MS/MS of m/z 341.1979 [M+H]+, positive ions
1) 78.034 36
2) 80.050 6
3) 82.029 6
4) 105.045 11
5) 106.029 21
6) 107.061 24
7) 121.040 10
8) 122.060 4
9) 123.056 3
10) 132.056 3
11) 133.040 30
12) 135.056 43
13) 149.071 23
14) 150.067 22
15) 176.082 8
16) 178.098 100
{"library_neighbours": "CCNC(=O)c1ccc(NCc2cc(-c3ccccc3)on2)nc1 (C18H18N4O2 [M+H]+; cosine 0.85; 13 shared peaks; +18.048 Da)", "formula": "C19H24N4O2", "precursor_ion": "C19H25N4O2+", "fragments": "178.098 C9H12N3O+, 150.067 C7H8N3O+, 149.071 C8H9N2O+, 135.056 C7H7N2O+, 133.040 C7H5N2O+, 107.061 C6H7N2+, 106.029 C6H4NO+, 78.034 C5H4N+", "rdbe": "10", "smiles": "CCNC(=O)c1ccc(NCC(=O)Nc2c(C)cc(C)cc2C)nc1", "instrument": "Bruker timsTOF Pro 2", "collision_energy": "60 eV", "ccs": "193.9"}
